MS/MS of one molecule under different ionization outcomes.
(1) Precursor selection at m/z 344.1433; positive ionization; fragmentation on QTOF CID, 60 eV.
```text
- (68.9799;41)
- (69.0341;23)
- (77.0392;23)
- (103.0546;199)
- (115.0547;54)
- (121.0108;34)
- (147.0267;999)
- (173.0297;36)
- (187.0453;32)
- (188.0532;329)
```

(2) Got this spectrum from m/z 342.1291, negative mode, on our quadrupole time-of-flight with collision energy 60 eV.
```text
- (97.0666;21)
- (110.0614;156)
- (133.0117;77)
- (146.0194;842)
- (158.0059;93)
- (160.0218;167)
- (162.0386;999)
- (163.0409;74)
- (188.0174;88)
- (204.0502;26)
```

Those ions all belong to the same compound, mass 343.1360 from 344.1433 as [M+H]+; 343.1364 from 342.1291 as [M-H]-.
{"formula": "C18H21N3O2S", "fragments": "from the [M-H]- precursor, 162.0386 C9H8NS-; 160.0218 C9H6NS-; 158.0059 C9H4NS-; 110.0614 C6H8NO-", "smiles": "Cc1nc(-c2cccc(CNC(=O)C3CC(C)CC(=O)N3)c2)cs1"}
